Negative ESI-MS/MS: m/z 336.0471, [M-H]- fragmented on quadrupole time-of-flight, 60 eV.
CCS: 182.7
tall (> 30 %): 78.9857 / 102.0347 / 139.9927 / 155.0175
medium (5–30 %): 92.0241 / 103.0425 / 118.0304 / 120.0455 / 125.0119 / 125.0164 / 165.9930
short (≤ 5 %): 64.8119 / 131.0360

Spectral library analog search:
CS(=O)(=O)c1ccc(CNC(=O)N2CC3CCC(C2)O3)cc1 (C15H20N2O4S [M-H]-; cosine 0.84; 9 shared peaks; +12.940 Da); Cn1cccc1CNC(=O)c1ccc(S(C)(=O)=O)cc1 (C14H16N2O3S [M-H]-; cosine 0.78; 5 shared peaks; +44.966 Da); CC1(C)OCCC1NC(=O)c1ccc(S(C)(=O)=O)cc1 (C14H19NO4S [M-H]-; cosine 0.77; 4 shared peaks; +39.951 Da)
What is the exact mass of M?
337.0539
Possible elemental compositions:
C16H16ClNO3S (+1.3 ppm), C12H17FNO5PS (-1.6 ppm), C10H11F3N5O3P (-2.3 ppm); 100 CHNOPSFCl formulas within 10 ppm
Chemical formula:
C16H16ClNO3S
What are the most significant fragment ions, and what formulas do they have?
155.0175 C7H7O2S-; 125.0164 C7H6Cl-; 103.0425 C7H5N-; 102.0347 C7H4N-; 78.9857 CH3O2S-
Groups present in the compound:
amide; sulfone; benzene ring; aryl chloride
Structure, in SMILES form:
CS(=O)(=O)c1ccc(CNC(=O)Cc2ccc(Cl)cc2)cc1
